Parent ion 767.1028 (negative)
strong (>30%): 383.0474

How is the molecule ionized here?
[2M-H]-
Give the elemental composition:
C16H17ClN2O5S
Instrument:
Bruker timsTOF Pro 2
Energy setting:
20 eV
CCS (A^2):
259.0
